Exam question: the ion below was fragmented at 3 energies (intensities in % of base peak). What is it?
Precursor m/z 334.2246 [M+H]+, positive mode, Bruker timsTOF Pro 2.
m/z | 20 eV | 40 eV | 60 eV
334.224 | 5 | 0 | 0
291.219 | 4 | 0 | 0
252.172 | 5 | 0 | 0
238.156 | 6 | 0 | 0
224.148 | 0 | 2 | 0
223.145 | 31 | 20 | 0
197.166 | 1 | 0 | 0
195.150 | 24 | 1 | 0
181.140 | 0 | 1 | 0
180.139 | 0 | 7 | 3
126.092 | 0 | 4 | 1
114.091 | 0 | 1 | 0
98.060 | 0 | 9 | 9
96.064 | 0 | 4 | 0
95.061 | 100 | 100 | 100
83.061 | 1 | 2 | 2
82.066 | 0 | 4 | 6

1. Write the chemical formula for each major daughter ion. 223.145 C12H19N2O2+; 195.150 C11H19N2O+; 95.061 C5H7N2+
2. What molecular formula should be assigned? C17H27N5O2
3. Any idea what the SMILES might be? Cn1cc(CNC(=O)N2CCC(CC(=O)N3CCCC3)CC2)cn1
4. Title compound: N-[(1-methyl-1H-pyrazol-4-yl)methyl]-4-[2-oxo-2-(pyrrolidin-1-yl)ethyl]piperidine-1-carboxamide
